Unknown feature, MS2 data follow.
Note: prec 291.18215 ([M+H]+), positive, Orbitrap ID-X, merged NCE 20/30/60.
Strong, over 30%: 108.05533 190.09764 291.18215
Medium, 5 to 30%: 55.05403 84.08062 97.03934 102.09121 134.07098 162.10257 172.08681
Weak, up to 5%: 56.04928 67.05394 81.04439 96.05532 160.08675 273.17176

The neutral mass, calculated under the [M+H]+ assumption, is 291.18215 - 1.0073 = 290.1749 Da.
Formula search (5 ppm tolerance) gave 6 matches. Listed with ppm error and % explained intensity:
C8H22N10S -0.3 ppm, 40%
C12H23FN4O3 -1.9 ppm, 20%
C15H22N4O2 +2.1 ppm, 100%
With C15H22N4O2, the peak at m/z 190.09764 becomes C10H12N3O+; with C8H22N10S it stays unassigned.
C15H22N4O2 explains the most fragment signal, so it is taken as the formula (+2.1 ppm, 7 rings plus double bonds).
Identify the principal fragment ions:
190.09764 C10H12N3O+, loss of C5H11NO
162.10257 C9H12N3+, loss of C6H11NO2
134.07098 C7H8N3+, loss of C8H15NO2
108.05533 C5H6N3+, loss of C10H17NO2
102.09121 C5H12NO+, loss of C10H11N3O
84.08062 C5H10N+, loss of C10H13N3O2; tetrahydropyridinium (piperidine type)
55.05403 C4H7+, loss of C11H16N4O2
Interpreted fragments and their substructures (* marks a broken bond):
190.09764 *C(=O)C1CCN(c2cnccn2)CC1
162.10257 *C1CCN(c2cnccn2)CC1
102.09121 *N1CCCC1CO
Confirmed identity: [(2R)-1-[1-(pyrazin-2-yl)piperidine-4-carbonyl]pyrrolidin-2-yl]methanol, C15H22N4O2, O=C(C1CCN(c2cnccn2)CC1)N1CCCC1CO
